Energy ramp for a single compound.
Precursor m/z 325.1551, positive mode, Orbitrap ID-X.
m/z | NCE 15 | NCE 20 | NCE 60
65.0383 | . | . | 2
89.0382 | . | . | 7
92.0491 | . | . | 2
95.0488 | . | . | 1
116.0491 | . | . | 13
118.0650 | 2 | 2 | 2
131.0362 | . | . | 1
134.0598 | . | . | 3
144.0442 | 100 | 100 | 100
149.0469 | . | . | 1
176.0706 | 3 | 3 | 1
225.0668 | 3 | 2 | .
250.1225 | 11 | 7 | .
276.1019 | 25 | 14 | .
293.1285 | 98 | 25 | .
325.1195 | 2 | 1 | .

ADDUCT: [M+H]+
FRAGMENTS: 293.1285 C18H17N2O2+, 276.1019 C18H14NO2+, 144.0442 C9H6NO+, 116.0491 C8H6N+
FORMULA: C19H20N2O3
SMILES: COc1cccc(C(CNC(=O)c2cc3ccccc3[nH]2)OC)c1
